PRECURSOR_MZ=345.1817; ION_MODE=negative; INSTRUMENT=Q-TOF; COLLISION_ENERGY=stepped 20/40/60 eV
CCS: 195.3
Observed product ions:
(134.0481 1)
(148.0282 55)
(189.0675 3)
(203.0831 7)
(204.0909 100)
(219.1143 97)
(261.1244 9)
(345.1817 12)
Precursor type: [M-H]-. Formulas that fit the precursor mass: C19H26N2O4 (-0.8 ppm), C10H28FN6O4P (-1.1 ppm), C13H27N6O3P (+2.2 ppm), C14H26F4N2O3 (+2.9 ppm); 39 CHNOPSFCl formulas within 10 ppm. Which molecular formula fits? C19H26N2O4. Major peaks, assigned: 261.1244 C14H17N2O3-, 219.1143 C12H15N2O2-, 204.0909 C11H12N2O2-, 203.0831 C11H11N2O2-, 189.0675 C10H9N2O2-. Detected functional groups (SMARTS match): amide; lactam; alcohol; benzene ring. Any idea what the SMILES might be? N1(C)C(=O)C(C)(C)COc2ccc(NC(=O)CC3(O)CCCC3)cc21.
